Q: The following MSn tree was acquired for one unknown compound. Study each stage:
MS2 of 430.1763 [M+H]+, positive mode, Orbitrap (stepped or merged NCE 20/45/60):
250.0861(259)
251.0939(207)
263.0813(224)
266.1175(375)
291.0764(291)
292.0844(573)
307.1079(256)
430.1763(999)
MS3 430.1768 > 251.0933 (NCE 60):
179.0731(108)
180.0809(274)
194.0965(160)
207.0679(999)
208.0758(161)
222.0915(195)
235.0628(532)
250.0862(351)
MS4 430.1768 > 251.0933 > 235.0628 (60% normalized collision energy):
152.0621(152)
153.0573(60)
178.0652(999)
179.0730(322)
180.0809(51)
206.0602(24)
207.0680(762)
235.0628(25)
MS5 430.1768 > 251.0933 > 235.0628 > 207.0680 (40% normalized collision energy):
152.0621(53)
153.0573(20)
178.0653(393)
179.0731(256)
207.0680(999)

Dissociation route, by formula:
C25H24N3O4+ -(C9H11N2O2)-> C16H13NO2+ -(CH4)-> C15H9NO2+ -(CO)-> C14H9NO+
{"formula": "C25H23N3O4", "smiles": "COc1ccc(-c2cc(C(=O)NN=C(C)c3ccc(C)o3)c3ccccc3n2)c(OC)c1"}
